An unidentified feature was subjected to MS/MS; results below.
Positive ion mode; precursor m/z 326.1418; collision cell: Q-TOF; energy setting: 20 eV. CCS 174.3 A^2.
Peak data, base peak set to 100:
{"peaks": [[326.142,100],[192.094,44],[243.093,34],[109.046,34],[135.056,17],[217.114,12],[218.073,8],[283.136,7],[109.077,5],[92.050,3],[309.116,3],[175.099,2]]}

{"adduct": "[M+H]+", "neutral_mass": "325.1339", "fragments": "309.116 C17H14FN4O+; 218.073 C11H9FN3O+; 192.094 C10H11FN3+; 135.056 C7H7N2O+; 109.046 C7H6F+", "diagnostic_ions": "109.046 = fluorobenzyl", "formula": "C17H16FN5O", "smiles": "O=C(NCc1cccnc1)Nc1ccnn1Cc1ccccc1F"}
